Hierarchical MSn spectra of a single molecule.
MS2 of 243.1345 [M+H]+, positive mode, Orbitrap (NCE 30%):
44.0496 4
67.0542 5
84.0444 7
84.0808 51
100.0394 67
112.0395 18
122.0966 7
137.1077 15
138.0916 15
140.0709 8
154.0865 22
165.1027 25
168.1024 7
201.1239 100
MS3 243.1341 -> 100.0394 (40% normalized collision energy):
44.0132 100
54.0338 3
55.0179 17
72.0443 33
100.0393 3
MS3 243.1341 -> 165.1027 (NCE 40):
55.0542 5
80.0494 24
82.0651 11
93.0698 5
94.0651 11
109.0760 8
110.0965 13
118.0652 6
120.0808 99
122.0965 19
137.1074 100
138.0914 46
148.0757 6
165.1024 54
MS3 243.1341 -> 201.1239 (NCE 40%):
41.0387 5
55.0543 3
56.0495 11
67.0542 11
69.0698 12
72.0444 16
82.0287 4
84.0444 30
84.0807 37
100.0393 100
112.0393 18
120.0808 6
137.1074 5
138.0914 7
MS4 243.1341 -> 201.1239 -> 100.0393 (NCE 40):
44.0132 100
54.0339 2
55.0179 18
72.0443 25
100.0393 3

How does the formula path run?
C11H19N2O4+ -(C7H13NO2)-> C4H6NO2+
C11H19N2O4+ -(C2H6O3)-> C9H13N2O+
C11H19N2O4+ -(C2H2O)-> C9H17N2O3+ -(C5H11NO)-> C4H6NO2+
1. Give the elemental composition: C11H18N2O4
2. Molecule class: Carboxylic acids and derivatives / Carboxylic acid derivatives
3. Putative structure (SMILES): CC(=O)N(O)CCCCCN1C(=O)CCC1=O
4. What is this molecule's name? UNII-73HDP58ZFK
